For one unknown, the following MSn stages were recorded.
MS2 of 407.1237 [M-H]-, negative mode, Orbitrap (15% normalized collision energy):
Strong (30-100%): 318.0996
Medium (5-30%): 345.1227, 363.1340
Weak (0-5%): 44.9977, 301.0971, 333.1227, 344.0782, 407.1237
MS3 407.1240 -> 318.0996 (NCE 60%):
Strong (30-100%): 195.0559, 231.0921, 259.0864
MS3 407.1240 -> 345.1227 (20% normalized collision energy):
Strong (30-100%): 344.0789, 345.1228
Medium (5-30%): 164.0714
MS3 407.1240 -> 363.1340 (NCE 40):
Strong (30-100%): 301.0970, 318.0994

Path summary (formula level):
C22H19N2O6- -(CH2O3)-> C21H17N2O3-
C22H19N2O6- -(CO2)-> C21H19N2O4-
FORMULA	C22H20N2O6
SMILES	CCC1(O)C(=O)OCc2c1cc1n(c2=O)C(OCCO)c2cc3ccccc3nc2-1
